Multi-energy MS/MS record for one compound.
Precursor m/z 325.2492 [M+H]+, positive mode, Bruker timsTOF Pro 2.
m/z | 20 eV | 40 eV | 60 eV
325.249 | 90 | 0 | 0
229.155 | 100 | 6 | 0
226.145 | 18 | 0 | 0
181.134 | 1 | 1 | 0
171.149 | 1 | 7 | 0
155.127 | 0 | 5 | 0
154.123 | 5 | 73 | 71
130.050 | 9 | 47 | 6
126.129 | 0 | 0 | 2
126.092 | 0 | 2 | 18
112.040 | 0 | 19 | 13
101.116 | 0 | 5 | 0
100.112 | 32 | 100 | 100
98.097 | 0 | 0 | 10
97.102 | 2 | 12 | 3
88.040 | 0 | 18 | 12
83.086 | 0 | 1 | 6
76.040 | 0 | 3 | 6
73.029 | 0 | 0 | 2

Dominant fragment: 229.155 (C11H21N2O3+) at low energy, 100.112 (C6H14N+) at high energy.
FRAGMENTS: 229.155 C11H21N2O3+; 226.145 C12H20NO3+; 154.123 C9H16NO+; 130.050 C5H8NO3+; 126.092 C7H12NO+; 112.040 C5H6NO2+; 100.112 C6H14N+; 98.097 C6H12N+
FORMULA: C18H32N2O3
SMILES: CC1CCCC(OCC(=O)NCCC(=O)N2CCCCCC2)C1
NAME: N-[3-(azepan-1-yl)-3-oxopropyl]-2-[(3-methylcyclohexyl)oxy]acetamide
